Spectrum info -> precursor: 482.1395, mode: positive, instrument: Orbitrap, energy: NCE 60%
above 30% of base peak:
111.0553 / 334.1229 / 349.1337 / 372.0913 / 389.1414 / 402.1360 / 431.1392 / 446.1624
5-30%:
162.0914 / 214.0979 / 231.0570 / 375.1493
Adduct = [M+H]+
Neutral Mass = 481.1317
Candidate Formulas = C24H21ClFN5O3 (+1.1 ppm), C19H22Cl2FN9O (+2.9 ppm), C18H22F3N3O9 (+2.9 ppm), C14H28Cl2F2N7O3P (-2.9 ppm); 167 CHNOPSFCl formulas within 5 ppm
Formula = C24H21ClFN5O3
Class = Organoheterocyclic compounds > Diazines > Pyrimidines and pyrimidine derivatives
Name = nedisertib
Smiles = c1(N2CCOCC2)ccc2c(-c3cc(C(O)c4ccc(OC)nn4)c(Cl)cc3F)ncnc2c1
